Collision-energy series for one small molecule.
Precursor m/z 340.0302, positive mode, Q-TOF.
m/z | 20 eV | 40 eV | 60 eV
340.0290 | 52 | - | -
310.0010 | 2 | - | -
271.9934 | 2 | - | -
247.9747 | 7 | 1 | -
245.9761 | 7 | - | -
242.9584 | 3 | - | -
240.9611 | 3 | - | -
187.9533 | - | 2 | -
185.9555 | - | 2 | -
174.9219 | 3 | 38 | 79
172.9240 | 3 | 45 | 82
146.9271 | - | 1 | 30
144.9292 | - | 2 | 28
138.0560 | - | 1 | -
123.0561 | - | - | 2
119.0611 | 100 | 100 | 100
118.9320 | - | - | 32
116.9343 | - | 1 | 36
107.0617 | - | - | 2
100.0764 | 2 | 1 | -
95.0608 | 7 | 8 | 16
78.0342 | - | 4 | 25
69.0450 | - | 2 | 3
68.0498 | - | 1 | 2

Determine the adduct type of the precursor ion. [M+H]+
Proposed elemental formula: C13H14BrN3O3
Assigned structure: COC1CC(c2ncc[nH]2)N(C(=O)c2coc(Br)c2)C1
